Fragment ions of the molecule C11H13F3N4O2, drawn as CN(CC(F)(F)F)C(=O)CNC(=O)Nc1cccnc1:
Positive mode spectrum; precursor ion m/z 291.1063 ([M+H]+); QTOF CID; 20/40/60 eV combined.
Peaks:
- tall: 121.040
- medium: 171.075 114.053
- short: 78.034 93.045
